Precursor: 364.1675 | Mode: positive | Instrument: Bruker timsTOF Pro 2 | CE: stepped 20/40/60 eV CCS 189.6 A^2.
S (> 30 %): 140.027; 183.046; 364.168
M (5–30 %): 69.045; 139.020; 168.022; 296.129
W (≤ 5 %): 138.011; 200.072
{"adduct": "[M+H]+", "neutral_mass": "363.1594", "precursor_ion": "C18H23FN3O4+", "formula": "C18H22FN3O4", "rdbe": "9", "groups": "amide, alcohol, methoxy, benzene ring, imidazole, aryl fluoride", "smiles": "COc1ccc(F)c(C(=O)NC2CC(Cn3ccnc3)CC2O)c1OC"}
